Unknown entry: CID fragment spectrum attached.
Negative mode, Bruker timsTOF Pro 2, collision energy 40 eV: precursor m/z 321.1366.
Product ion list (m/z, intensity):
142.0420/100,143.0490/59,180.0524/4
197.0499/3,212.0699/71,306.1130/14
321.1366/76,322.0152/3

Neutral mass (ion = [M-H]-): 321.1366 + 1.0073 = 322.1439 Da.
Elemental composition C18H18N4O2 (+2.8 ppm, RDBE 12), picked from 38 formulas within 10 ppm.
MS2 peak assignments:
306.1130 C17H14N4O2-, loss of a methyl radical (CH3)
212.0699 C13H10NO2-, loss of C5H7N3
143.0490 C10H7O-, loss of C8H10N4O
Substructure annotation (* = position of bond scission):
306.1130 *Cc1nnc2n1CCN(C(=O)c1cccc3cc(O)ccc13)C2
143.0490 *c1cccc2cc(O)ccc12
All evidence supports C18H18N4O2 with the connectivity CCc1nnc2n1CCN(C(=O)c1cccc3cc(O)ccc13)C2.
